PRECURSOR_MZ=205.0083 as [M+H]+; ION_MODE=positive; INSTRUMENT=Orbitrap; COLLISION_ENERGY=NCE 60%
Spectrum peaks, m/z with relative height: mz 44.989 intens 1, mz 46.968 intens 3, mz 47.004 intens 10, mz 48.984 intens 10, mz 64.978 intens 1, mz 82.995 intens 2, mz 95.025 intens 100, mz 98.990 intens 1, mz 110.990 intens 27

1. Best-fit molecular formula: C7H9O3PS
2. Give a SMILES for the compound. CP(C)(=O)c1ccc(C(=O)O)s1
